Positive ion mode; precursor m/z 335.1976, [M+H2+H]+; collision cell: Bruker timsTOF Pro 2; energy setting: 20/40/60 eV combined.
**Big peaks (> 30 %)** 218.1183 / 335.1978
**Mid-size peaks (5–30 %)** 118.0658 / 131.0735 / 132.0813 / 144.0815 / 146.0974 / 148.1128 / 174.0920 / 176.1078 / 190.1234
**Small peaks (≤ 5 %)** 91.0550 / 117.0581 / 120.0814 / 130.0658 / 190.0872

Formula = C16H21FN6O
Smiles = CN(CC1CC(F)CN1Cc1cncnc1)C(=O)Cc1ccn[nH]1
